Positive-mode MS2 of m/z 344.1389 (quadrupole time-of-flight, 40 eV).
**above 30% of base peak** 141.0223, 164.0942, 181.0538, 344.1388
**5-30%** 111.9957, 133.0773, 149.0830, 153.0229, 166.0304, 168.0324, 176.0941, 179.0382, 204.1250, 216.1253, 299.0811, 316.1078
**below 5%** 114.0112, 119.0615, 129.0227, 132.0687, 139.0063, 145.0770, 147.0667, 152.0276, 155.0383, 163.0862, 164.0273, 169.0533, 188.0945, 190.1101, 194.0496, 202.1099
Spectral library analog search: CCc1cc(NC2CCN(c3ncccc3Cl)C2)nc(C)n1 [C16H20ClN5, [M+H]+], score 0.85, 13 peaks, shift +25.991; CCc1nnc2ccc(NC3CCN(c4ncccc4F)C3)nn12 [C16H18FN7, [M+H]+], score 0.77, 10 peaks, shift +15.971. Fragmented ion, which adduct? [M+H]+. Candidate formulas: C16H18ClN7 (+1.2 ppm), C11H20F3N5O2S (+7.7 ppm), C9H23ClN7O3P (+8.1 ppm), C16H23ClFN3S (+9.0 ppm); 57 CHNOPSFCl formulas within 10 ppm. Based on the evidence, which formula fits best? C16H18ClN7. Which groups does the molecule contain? pyridine, pyrrolidine, aryl chloride. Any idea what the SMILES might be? CCc1nnc2ccc(NC3CCN(c4ncccc4Cl)C3)nn12.
